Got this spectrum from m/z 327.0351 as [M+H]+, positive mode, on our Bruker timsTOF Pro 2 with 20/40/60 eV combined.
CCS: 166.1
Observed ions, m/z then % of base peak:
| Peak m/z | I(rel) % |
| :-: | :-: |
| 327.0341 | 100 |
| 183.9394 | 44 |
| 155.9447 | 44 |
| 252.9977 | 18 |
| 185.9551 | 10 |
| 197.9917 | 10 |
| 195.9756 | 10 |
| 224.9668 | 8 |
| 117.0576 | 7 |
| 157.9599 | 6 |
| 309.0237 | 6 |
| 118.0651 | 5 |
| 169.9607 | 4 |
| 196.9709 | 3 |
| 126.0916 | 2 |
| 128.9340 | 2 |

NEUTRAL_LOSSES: C3H6O2 (C3H6O2 (methyl acetate or propionic acid)) to 252.9977. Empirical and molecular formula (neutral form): C13H15BrN2O3. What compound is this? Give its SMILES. CC(CN(C(=O)c1cncc(Br)c1)C1CC1)C(=O)O.
